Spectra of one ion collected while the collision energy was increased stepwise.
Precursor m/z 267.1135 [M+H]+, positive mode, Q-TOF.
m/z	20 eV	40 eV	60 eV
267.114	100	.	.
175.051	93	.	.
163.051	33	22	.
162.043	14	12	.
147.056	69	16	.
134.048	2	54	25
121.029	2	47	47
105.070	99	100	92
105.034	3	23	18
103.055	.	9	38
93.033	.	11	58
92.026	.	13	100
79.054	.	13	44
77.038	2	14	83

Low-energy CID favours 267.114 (C16H15N2O2+), whereas high-energy CID favours 92.026 (C6H4O+).
{"fragments": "175.051 C9H7N2O2+; 163.051 C8H7N2O2+; 162.043 C8H6N2O2+; 147.056 C8H7N2O+; 134.048 C7H6N2O+; 105.070 C8H9+; 105.034 C7H5O+; 103.055 C8H7+", "formula": "C16H14N2O2", "smiles": "Cc1ccccc1COc1cccc(-c2nnco2)c1"}
